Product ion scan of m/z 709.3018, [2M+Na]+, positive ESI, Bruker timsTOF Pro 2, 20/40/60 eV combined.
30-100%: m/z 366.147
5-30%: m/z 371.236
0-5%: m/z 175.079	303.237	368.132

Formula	C15H25N3O4S
Smiles	CCn1nccc1S(=O)(=O)N1CCOCC1C1CCCC1OC
